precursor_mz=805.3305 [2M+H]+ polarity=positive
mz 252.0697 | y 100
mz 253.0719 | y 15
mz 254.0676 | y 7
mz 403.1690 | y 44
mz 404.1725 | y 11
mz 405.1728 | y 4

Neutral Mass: 402.1613
Formula: C21H26N2O4S
Precursor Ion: C42H53N4O8S2+
Fragments: 252.0697 C12H14NO3S+
Smiles: CCCOc1ccccc1NC(=O)c1cc(S(=O)(=O)N2CCCC2)ccc1C
Name: 2-methyl-N-(2-propoxyphenyl)-5-(pyrrolidine-1-sulfonyl)benzamide
Instrument: Bruker timsTOF Pro 2
Collision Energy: 40 eV
Ccs: 268.9
